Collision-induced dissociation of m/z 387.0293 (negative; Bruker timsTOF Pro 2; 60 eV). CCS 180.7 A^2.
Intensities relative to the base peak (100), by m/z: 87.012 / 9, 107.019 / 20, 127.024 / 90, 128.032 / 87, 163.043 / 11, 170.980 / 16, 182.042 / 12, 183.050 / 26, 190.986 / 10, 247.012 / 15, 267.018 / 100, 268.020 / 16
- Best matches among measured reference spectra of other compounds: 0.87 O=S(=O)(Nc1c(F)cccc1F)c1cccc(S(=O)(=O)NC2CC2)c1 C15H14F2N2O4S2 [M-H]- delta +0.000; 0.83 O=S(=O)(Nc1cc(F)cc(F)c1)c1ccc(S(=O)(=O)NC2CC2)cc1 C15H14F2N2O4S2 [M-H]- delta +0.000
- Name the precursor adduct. [M-H]-
- Monoisotopic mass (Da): 388.0363
- Formula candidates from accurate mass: C15H14F2N2O4S2 (+0.7 ppm), C10H18ClN4O6PS (-1.9 ppm), C20H11F3O3S (-3.9 ppm); 230 CHNOPSFCl formulas within 10 ppm
- Write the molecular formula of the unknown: C15H14F2N2O4S2
- Formula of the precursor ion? C15H13F2N2O4S2-
- Proposed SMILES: O=S(=O)(Nc1c(F)cccc1F)c1ccc(S(=O)(=O)NC2CC2)cc1
